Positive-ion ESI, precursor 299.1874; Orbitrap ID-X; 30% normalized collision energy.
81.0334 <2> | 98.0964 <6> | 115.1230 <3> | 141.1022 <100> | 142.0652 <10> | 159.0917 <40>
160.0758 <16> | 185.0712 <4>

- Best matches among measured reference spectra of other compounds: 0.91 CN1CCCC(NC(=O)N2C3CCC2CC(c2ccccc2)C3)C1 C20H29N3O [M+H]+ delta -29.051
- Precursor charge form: [M+H]+
- Give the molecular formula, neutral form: C17H22N4O
- Precursor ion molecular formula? C17H23N4O+
- Canonical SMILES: CN1CCCC1CNC(=O)NCc1cccc2cccnc12
